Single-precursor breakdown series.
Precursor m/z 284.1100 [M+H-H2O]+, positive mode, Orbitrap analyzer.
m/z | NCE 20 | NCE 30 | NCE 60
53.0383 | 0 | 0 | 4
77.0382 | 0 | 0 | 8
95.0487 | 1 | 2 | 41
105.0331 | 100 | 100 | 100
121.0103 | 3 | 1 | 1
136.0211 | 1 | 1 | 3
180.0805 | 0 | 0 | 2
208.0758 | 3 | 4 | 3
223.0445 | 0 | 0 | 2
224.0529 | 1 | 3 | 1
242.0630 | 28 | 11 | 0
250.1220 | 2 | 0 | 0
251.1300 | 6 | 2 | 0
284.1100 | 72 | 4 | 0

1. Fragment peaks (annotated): 242.0630 C14H12NOS+; 105.0331 C7H5O+
2. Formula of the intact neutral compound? C17H19NO2S
3. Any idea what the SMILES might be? CC(C)n1cccc(C(O)CC(=O)c2ccccc2)c1=S
4. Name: 3-hydroxy-3-(1-isopropyl-2-thioxo-1,2-dihydro-3-pyridinyl)-1-phenyl-1-propanone
